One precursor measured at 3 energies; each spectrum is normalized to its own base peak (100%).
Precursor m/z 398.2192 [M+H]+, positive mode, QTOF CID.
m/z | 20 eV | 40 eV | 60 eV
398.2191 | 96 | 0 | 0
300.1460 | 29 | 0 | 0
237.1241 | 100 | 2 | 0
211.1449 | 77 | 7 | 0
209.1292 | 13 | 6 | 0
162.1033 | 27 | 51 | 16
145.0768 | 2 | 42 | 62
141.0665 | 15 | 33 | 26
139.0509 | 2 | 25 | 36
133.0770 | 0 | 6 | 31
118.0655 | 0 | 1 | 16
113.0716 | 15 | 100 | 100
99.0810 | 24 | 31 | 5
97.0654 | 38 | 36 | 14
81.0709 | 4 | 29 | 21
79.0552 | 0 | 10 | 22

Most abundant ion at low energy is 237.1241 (C12H17N2O3+); at high energy it is 113.0716 (C5H9N2O+).
1. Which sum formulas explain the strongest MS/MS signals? 300.1460 C15H18N5O2+; 237.1241 C12H17N2O3+; 211.1449 C11H19N2O2+; 209.1292 C11H17N2O2+; 162.1033 C9H12N3+; 145.0768 C9H9N2+; 141.0665 C6H9N2O2+; 139.0509 C6H7N2O2+
2. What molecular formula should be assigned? C21H27N5O3
3. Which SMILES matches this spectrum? Cc1nn(C)c(OCC2CCCCO2)c1C(=O)NCCc1ccc2cn[nH]c2c1
4. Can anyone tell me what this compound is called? N-[2-(1H-indazol-6-yl)ethyl]-1,3-dimethyl-5-[(oxan-2-yl)methoxy]-1H-pyrazole-4-carboxamide
